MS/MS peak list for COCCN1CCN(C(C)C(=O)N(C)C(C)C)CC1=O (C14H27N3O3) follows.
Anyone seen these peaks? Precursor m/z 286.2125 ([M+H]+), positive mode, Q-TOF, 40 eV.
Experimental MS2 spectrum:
> 30 %: m/z 100.076 [C5H10NO+] / 102.092 [C5H12NO+] / 153.103 [C8H13N2O+] / 157.134 [C8H17N2O+] / 185.129 [C9H17N2O2+]
5–30 %: m/z 82.066 [C5H8N+] / 114.092 [C6H12NO+] / 125.108 [C7H13N2+]
Ion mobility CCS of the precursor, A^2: 169.3
